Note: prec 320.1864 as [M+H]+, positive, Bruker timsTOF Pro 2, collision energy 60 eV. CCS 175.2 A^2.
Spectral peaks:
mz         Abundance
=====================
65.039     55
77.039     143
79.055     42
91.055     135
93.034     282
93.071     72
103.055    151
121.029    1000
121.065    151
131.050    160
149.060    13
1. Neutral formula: C18H25NO4
2. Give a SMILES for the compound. CCOc1ccccc1C(=O)NCC12CCCC(CO)(CO1)C2
3. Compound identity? 2-ethoxy-N-{[1-(hydroxymethyl)-6-oxabicyclo[3.2.1]octan-5-yl]methyl}benzamide
